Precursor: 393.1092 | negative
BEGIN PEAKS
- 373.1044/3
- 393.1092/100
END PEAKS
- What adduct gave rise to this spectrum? [M-H]-
- Elemental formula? C19H20F2N2O3S
- Fragmentation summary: 373.1044 C19H18FN2O3S-
- Neutral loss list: FH (hydrogen fluoride) to 373.1044
- Assigned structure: C1CCCC(Cc2ccc(F)cc2)N1C(=O)c1ccc(F)c(S(N)(=O)=O)c1
- MS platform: Orbitrap ID-X
- Which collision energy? NCE 20%
